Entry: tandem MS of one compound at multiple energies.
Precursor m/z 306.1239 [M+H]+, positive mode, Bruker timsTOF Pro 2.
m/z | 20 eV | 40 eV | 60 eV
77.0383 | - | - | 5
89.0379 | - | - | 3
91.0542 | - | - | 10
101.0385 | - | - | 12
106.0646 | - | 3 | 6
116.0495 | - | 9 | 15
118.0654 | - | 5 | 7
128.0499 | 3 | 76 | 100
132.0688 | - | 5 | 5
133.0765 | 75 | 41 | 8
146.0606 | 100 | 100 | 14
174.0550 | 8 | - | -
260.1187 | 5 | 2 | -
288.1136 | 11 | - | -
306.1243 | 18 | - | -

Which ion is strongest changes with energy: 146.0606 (C9H8NO+) at the low end, 128.0499 (C9H6N+) at the high end.
Top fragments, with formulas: 288.1136 C18H14N3O+; 146.0606 C9H8NO+; 133.0765 C8H9N2+; 128.0499 C9H6N+; 116.0495 C8H6N+; 101.0385 C8H5+
Molecular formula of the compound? C18H15N3O2
Q: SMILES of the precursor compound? N(C(=O)C1CC(=O)Nc2ccccc21)c1ccc2[nH]ccc2c1
Best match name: N-(1H-indol-5-yl)-2-oxo-1,2,3,4-tetrahydroquinoline-4-carboxamide
